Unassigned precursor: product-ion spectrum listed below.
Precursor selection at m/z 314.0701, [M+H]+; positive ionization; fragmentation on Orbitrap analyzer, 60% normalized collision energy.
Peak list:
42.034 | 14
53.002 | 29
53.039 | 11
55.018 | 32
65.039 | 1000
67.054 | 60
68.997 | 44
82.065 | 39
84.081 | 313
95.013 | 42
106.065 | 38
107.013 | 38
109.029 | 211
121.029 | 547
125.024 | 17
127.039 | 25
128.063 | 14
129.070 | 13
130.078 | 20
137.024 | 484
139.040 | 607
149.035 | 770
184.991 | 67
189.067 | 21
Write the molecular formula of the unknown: C13H15NO6S
SMILES: CC1CCC(C(=O)O)N1S(=O)(=O)c1ccc2c(c1)OCO2
